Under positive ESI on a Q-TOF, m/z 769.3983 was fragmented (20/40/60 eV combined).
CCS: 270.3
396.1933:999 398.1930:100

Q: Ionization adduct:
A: [2M+Na]+
Q: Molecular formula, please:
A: C17H31N3O4S
